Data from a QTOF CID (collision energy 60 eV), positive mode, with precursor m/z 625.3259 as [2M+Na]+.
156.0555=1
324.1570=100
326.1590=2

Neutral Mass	301.1678
Formula	C18H23NO3
Precursor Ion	C36H46N2NaO6+
Smiles	O=C(COc1ccc2c(c1)CCC2)N1CCC2(CCOC2)C1
